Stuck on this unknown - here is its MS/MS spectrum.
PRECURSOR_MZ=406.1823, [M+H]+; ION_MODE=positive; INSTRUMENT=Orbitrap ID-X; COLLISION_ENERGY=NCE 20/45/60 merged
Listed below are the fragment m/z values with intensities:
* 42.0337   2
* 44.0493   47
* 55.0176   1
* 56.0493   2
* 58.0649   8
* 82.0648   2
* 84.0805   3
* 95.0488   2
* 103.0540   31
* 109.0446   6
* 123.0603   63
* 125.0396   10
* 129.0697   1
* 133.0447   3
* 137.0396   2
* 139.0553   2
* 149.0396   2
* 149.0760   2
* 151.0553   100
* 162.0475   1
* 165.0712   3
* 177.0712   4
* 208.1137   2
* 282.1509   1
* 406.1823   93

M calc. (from [M+H]+): 406.1823 - 1.0073 = 405.1750 Da
56 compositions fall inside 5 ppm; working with C22H25F2NO4 (-0.3 ppm; RDBE 10).
Fragments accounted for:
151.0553 C9H8FO+, loss of C13H18FNO3
125.0396 C7H6FO+, loss of C15H20FNO3
123.0603 C8H8F+, loss of C14H18FNO4
109.0446 C7H6F+, loss of C15H20FNO4; fluorobenzyl
103.0540 C8H7+, loss of C14H19F2NO4
58.0649 C3H8N+, loss of C19H18F2O4
44.0493 C2H6N+, loss of C20H20F2O4
Structural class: Organoheterocyclic compounds > Benzopyrans > 1-benzopyrans
Hit: Levonebivolol, C22H25F2NO4, OC(CNCC(O)C1CCc2cc(F)ccc2O1)C1CCc2cc(F)ccc2O1
